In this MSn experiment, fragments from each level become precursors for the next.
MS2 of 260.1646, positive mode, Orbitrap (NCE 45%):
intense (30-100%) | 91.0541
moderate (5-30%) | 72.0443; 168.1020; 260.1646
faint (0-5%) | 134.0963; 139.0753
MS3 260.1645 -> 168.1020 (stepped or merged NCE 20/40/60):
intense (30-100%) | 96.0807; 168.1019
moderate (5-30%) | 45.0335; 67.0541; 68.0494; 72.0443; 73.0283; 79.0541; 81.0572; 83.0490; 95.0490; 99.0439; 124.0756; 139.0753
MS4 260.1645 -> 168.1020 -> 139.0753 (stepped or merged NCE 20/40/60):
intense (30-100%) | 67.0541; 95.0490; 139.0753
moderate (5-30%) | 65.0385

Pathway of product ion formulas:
C16H22NO2+ -(C7H8)-> C9H14NO2+ -(CH3N)-> C8H11O2+
Q: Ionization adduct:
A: [M+H]+
Q: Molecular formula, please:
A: C16H21NO2
Q: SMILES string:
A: C12CCC(CN(Cc3ccccc3)C1)C21OCCO1
